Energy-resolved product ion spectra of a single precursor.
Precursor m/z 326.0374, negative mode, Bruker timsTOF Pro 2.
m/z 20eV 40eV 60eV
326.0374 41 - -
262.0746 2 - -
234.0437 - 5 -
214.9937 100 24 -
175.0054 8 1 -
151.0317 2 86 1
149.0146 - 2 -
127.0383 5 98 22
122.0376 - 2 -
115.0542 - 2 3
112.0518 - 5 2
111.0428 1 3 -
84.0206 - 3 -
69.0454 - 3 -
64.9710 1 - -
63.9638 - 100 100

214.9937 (C9H8ClO2S-) is most intense at low collision energy but is overtaken by 63.9638 (O2S-) at high collision energy.
Q: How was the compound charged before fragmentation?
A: [M-H]-
Q: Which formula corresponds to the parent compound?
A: C13H14ClN3O3S
Q: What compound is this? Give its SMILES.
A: CCn1c(O)nnc1S(=O)(=O)C1CCc2c(Cl)cccc21
